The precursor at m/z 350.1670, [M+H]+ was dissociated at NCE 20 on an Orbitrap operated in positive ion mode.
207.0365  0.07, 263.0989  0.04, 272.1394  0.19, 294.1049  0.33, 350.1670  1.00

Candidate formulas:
C18H21F2N3O2 (-1.3 ppm), C11H21F2N9S (-3.3 ppm), C13H19N9O3 (-3.9 ppm), C11H26F3N5S2 (+4.4 ppm), C12H26ClF2N3O4 (+5.0 ppm); 26 CHNOPSFCl formulas within 5 ppm
Based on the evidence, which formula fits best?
C18H21F2N3O2
Tentative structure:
CC1(O)CN(C(=O)c2cn(C(C)(C)C)nc2-c2ccc(F)cc2F)C1
